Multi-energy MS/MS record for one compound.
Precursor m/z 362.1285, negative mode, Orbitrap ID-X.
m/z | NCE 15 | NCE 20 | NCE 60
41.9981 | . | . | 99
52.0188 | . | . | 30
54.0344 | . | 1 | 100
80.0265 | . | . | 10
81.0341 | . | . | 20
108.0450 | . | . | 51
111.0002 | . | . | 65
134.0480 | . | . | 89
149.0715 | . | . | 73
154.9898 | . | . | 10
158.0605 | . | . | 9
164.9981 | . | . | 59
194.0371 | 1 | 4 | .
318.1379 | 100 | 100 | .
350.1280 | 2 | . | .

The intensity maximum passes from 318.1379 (C17H21ClN3O-) at low energy to 54.0344 (C3H4N-) at high energy.
{"adduct": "[M-H]-", "fragments": "318.1379 C17H21ClN3O-; 164.9981 C8H4ClNO-; 149.0715 C8H9N2O-; 111.0002 C6H4Cl-; 54.0344 C3H4N-; 52.0188 C3H2N-; 41.9981 CNO-", "formula": "C18H22ClN3O3", "smiles": "CCC(NC(=O)Cc1c(C)nn(C)c1C)(C(=O)O)c1ccc(Cl)cc1"}
